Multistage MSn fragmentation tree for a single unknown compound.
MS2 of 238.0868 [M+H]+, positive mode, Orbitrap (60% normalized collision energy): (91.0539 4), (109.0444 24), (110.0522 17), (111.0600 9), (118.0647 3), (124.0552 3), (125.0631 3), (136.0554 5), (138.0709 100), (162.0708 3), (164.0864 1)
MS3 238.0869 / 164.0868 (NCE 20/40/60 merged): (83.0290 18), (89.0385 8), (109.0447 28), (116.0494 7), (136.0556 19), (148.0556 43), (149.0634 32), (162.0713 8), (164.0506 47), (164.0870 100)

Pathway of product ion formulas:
C12H13FNO3+, minus C2H2O3 gives C10H11FN+
FORMULA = C12H12FNO3
SMILES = Cc1cc(N2CC(C(=O)O)CC2=O)ccc1F
NAME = 1-(4-fluoro-3-methylphenyl)-5-oxopyrrolidine-3-carboxylic acid
